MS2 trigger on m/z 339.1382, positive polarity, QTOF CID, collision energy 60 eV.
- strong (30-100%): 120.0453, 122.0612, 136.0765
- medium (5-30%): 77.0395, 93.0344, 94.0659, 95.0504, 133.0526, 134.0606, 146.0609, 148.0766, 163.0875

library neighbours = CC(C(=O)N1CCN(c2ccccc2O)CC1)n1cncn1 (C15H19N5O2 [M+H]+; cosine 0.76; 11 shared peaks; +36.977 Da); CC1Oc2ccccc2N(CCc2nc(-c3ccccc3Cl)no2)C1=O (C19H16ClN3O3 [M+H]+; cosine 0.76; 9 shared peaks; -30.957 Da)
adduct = [M+H]+
neutral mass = 338.1300
formula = C16H22N2O4S
fragments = 148.0766 C9H10NO+; 146.0609 C9H8NO+; 136.0765 C8H10NO+; 134.0606 C8H8NO+; 122.0612 C7H8NO+; 120.0453 C7H6NO+; 95.0504 C6H7O+; 93.0344 C6H5O+
smiles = C1CN(C(=O)C2(S(C)(=O)=O)CCC2)CCN1c1ccccc1O
